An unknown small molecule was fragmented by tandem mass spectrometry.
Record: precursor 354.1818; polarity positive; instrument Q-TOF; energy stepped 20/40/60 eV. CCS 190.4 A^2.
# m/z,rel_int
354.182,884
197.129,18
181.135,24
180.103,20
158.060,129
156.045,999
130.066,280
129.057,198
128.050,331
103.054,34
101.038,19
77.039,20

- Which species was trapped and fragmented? [M+H]+
- What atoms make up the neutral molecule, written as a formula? C20H23N3O3
- Molecular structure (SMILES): NC(=O)C1CCOC1C1CCN(C(=O)c2ccc3ncccc3c2)CC1
